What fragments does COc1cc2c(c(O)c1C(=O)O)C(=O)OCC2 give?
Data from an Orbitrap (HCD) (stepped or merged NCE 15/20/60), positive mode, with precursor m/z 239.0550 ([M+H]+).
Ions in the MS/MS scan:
89.0386 / 29; 132.0208 / 23; 160.0158 / 48; 175.0396 / 81; 178.0266 / 132; 196.0371 / 22; 203.0344 / 64; 206.0216 / 25; 221.0448 / 1000; 224.0322 / 39; 239.0555 / 25
